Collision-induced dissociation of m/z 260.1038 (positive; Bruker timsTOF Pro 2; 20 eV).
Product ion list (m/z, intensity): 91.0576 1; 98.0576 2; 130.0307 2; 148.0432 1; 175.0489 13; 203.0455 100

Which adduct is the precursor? [M+H]+
Which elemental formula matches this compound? C13H13N3O3
Product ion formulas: 203.0455 C10H7N2O3+; 175.0489 C9H7N2O2+
Structure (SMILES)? O=C(Cn1[nH]c(=O)c2ccccc2c1=O)NC1CC1
